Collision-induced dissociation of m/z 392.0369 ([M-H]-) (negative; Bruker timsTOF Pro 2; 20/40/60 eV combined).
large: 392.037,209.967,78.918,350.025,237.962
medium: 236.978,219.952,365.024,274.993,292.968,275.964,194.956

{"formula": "C15H16BrN5O3", "groups": "amide, benzene ring, aryl bromide", "smiles": "C1C(OCC(=O)Nc2cc(Br)ccc2-n2cncn2)CN1C(C)=O"}
